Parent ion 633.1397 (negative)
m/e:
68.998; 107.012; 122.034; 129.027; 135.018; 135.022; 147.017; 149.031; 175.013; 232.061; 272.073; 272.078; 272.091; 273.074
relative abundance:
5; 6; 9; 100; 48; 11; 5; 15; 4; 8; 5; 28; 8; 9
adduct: [2M-H]-
neutral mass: 317.0736
formula: C11H10F3N5O3
smiles: O=C(O)Cn1cc(NC(=O)Cn2ccc(C(F)(F)F)n2)cn1
name: 2-(4-{2-[3-(trifluoromethyl)-1H-pyrazol-1-yl]acetamido}-1H-pyrazol-1-yl)acetic acid
instrument: Bruker timsTOF Pro 2
collision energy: 60 eV
ccs: 235.4
